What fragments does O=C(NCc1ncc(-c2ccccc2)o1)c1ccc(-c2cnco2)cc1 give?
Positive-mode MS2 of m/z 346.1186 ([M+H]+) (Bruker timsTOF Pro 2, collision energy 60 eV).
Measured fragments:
[89.0397,100.0](C7H5+) [172.0412,35.3](C10H6NO2+) [116.0507,30.5](C8H6N+) [103.0552,19.1] [144.0452,18.9](C9H6NO+) [117.0343,14.2](C8H5O+) [77.0399,3.7](C6H5+) [105.0343,3.0](C7H5O+)
